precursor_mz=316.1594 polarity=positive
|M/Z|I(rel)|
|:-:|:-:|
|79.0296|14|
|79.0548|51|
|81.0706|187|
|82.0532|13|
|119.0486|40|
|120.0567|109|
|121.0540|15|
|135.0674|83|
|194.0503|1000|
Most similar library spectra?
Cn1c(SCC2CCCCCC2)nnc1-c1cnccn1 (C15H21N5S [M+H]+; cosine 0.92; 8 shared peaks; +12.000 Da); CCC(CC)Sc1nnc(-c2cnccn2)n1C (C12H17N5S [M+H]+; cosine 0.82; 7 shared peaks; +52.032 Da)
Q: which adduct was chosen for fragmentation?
[M+H]+
Molecular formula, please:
C16H21N5S
Q: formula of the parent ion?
C16H22N5S+
Peak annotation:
194.0503 C7H8N5S+, 81.0706 C6H9+, 79.0548 C6H7+
Give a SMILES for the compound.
Cn1c(SCC2CCC=CCCC2)nnc1-c1cnccn1
Which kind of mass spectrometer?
Bruker timsTOF Pro 2
Collision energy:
40 eV
CCS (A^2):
179.6
